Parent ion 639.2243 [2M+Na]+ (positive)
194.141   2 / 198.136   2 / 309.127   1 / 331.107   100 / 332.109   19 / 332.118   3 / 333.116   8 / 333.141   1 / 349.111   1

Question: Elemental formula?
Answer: C15H17FN2O4
Question: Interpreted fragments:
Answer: 331.107 C15H17FN2NaO4+
Question: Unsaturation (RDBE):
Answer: 8
Question: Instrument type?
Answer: Bruker timsTOF Pro 2
Question: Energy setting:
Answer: 20 eV
Question: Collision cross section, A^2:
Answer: 236.9
